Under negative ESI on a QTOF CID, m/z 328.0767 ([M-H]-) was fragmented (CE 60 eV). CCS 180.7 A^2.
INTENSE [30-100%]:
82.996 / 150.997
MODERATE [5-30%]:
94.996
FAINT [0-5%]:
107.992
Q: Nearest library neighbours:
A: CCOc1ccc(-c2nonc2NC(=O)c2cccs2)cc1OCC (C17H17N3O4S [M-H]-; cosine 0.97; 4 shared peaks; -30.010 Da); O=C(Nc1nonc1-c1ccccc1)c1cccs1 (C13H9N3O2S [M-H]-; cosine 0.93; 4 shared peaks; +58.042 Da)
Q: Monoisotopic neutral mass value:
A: 329.0834
Q: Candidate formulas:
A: C16H15N3O3S (+1.7 ppm), C19H11F4N (+3.7 ppm), C10H18Cl2FN5O2 (+5.5 ppm), C9H16FN3O9 (-9.4 ppm), C11H19ClF2N3O2P (-9.6 ppm); 70 CHNOPSFCl formulas within 10 ppm
Q: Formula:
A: C16H15N3O3S
Q: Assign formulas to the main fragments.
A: 94.996 C5H3S-; 82.996 C4H3S-
Q: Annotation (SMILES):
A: CC(C)Oc1ccc(-c2nonc2NC(=O)c2cccs2)cc1
